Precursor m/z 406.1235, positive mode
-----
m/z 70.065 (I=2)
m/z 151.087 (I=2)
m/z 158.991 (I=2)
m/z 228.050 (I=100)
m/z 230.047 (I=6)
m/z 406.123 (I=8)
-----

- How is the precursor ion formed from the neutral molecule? [M+H]+
- Formulas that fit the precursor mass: C19H20FN3O4S (+0.9 ppm), C25H15F4N (+5.3 ppm), C13H21Cl2N9O2 (-8.2 ppm); 165 CHNOPSFCl formulas within 10 ppm
- Formula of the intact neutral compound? C19H20FN3O4S
- Identify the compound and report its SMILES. CC(=O)Nc1ccc(NC(=O)C2CCCN2S(=O)(=O)c2ccc(F)cc2)cc1
- Instrument: Bruker timsTOF Pro 2
- CE: 20 eV
- CCS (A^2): 198.6
